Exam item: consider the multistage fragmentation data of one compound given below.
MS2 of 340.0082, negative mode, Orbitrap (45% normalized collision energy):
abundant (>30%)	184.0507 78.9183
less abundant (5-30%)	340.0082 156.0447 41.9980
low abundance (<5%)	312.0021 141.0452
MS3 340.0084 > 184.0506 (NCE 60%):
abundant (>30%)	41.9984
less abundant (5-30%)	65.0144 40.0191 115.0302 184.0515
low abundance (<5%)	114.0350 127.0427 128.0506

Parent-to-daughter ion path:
C16H11BrN3O- -(C6H5Br)-> C10H6N3O-
How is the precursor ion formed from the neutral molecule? [M-H]-. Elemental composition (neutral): C16H12BrN3O. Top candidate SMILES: O=C(Nc1ccc(-c2ccn[nH]2)cc1)c1ccc(Br)cc1. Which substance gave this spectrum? 4-bromo-N-[4-(1H-pyrazol-3-yl)phenyl]benzamide.
